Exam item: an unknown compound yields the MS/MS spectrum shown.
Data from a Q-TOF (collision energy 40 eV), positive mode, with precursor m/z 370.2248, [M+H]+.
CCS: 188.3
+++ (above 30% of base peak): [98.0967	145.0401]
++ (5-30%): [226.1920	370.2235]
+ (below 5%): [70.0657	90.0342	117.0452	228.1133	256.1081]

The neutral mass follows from [M+H]+ as 370.2248 - 1.0073 = 369.2175 Da.
formula_candidates=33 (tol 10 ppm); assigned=C20H27N5O2; error=+2.8 ppm; rdbe=10
Working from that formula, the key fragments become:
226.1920 C12H24N3O+, loss of C8H4N2O
145.0401 C8H5N2O+, loss of C12H23N3O
117.0452 C7H5N2+, loss of C13H23N3O2
98.0967 C6H12N+, loss of C14H16N4O2
Matched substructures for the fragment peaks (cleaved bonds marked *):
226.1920 *N1CCCC(C(=O)NCC2CCCN2C)C1
145.0401 *C(=O)c1ccc2[nH]ncc2c1
117.0452 *c1ccc2[nH]ncc2c1
98.0967 *CC1CCCN1C
The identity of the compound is C(=O)(c1ccc2[nH]ncc2c1)N1CCCC(C(=O)NCC2CCCN2C)C1, formula C20H27N5O2.
